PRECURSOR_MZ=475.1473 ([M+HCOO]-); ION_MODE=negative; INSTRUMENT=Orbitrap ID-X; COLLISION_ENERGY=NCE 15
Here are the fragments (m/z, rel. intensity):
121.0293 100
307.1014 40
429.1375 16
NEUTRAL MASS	430.1475
FORMULA	C19H26O11
NEUTRAL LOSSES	CH2O2 (formic acid from the adduct) to 429.1375
SMILES	O=C(OCC1OC(OC2COC(CO)C(O)C2O)C(O)C(O)C1O)c1ccccc1
